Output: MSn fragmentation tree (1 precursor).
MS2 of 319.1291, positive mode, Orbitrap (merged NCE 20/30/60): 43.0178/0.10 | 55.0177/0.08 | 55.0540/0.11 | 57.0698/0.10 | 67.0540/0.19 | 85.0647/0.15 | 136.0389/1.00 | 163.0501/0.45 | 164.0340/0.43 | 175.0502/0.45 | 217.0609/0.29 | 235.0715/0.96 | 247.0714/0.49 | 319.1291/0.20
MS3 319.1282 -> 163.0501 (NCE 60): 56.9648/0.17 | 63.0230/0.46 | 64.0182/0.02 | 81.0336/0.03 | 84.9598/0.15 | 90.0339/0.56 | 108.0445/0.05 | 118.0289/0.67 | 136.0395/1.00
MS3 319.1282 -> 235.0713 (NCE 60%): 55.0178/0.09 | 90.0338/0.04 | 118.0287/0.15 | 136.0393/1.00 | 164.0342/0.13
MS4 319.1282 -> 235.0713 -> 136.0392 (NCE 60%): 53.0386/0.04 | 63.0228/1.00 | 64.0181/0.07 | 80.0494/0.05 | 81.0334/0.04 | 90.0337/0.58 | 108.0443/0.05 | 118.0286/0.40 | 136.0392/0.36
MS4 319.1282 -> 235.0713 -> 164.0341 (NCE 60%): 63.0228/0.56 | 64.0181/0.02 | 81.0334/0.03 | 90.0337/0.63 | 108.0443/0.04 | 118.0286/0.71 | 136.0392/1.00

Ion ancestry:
C16H19N2O5+ -(C8H12O3)-> C8H7N2O2+
C16H19N2O5+ -(C5H8O)-> C11H11N2O4+ -(C4H5NO2)-> C7H6NO2+
1. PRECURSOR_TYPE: [M+H]+
2. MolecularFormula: C16H18N2O5
3. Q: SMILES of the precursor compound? O=C(O)CCN(C(=O)c1nccc2occc12)C1CCOCC1
